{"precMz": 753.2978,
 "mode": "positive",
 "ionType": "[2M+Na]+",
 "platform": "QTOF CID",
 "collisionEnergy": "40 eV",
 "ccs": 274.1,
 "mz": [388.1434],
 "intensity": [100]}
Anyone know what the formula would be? C21H20FN3O2
Which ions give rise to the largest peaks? 388.1434 C21H20FN3NaO2+
